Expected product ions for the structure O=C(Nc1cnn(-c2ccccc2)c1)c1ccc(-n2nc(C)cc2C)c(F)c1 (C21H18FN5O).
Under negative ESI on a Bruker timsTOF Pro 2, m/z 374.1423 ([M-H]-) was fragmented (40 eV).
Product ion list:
102.0341 6
128.0502 6
129.0457 15
141.0447 4
154.0530 10
157.0406 88
169.0767 62
189.0831 100
243.0807 3
270.0926 7
347.1296 6
374.1402 7
Ion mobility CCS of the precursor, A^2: 222.2
